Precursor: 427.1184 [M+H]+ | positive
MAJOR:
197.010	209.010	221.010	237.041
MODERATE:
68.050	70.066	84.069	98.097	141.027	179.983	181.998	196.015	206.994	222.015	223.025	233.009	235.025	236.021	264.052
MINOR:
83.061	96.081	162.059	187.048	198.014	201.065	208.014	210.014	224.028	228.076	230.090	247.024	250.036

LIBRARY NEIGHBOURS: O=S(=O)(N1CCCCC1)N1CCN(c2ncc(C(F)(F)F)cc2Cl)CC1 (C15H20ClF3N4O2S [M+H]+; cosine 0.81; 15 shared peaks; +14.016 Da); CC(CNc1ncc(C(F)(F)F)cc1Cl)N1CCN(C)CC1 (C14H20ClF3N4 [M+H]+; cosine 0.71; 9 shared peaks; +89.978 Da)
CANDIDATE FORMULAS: C16H22ClF3N4O2S (+1.7 ppm), C21H20Cl2N6 (-3.6 ppm), C16H16F6N4O3 (-3.6 ppm), C12H26F3N4O3PS2 (-5.8 ppm); 266 CHNOPSFCl formulas within 10 ppm
FORMULA: C16H22ClF3N4O2S
RDBE: 6
SMILES: O=S(=O)(N1CCCCCC1)N1CCN(c2ncc(C(F)(F)F)cc2Cl)CC1
INSTRUMENT: Bruker timsTOF Pro 2
COLLISION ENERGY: 60 eV
CCS: 189.5
